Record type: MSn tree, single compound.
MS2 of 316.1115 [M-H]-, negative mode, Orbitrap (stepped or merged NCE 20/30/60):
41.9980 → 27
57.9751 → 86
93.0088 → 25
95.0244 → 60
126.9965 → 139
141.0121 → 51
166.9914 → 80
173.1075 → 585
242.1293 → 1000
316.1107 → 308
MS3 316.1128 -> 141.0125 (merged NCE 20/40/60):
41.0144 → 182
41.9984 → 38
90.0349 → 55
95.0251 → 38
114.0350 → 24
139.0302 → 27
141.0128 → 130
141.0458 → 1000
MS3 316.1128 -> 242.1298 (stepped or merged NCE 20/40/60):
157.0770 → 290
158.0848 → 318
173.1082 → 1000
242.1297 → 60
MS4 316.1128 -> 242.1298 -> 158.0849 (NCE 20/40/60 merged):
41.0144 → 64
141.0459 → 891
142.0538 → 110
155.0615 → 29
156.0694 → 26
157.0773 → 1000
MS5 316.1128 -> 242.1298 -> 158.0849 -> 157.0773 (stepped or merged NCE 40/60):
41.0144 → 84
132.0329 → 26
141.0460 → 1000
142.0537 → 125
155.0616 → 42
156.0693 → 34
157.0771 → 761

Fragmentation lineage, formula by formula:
C16H18N3O2S- -(C11H13NO)-> C5H5N2OS-
Which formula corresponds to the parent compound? C16H19N3O2S
Molecular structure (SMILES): CC(C)(C)c1ccc(NC(=O)CSc2nccc(=O)[nH]2)cc1
